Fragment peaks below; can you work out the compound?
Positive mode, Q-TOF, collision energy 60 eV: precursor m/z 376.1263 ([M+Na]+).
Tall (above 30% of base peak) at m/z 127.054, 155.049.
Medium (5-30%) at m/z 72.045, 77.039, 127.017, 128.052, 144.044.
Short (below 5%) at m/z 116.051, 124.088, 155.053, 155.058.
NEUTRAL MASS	353.1376
PRECURSOR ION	C19H19N3NaO4+
FORMULA	C19H19N3O4
RDBE	12
GROUPS	amide, methoxy, benzene ring, morpholine
SMILES	COCc1nc(C2COCCN2C(=O)c2cccc3ccccc23)no1
NAME	3-[5-(methoxymethyl)-1,2,4-oxadiazol-3-yl]-4-(naphthalene-1-carbonyl)morpholine
